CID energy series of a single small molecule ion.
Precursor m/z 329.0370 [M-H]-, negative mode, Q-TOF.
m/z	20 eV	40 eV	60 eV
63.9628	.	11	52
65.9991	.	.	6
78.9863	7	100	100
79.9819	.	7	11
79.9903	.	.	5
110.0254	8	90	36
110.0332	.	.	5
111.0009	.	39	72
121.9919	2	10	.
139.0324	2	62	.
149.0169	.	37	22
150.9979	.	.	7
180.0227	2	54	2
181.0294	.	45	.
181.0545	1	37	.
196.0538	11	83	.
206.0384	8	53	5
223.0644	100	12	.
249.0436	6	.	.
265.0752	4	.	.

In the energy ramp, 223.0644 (C11H12ClN2O-) starts as the base peak and 78.9863 (CH3O2S-) ends as it.
Question: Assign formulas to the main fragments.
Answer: 223.0644 C11H12ClN2O-; 206.0384 C11H9ClNO-; 196.0538 C10H11ClNO-; 180.0227 C9H7ClNO-; 139.0324 C8H8Cl-; 121.9919 C2H4NO3S-; 111.0009 C6H4Cl-; 110.0254 C5H4NO2-
Question: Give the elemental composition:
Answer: C13H15ClN2O4S
Question: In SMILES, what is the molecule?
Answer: CN(Cc1ccc(Cl)cc1)C(=O)C1CS(=O)(=O)CC(=O)N1
Question: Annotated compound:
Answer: (3R)-N-[(4-chlorophenyl)methyl]-N-methyl-1,1,5-trioxo-1lambda6-thiomorpholine-3-carboxamide
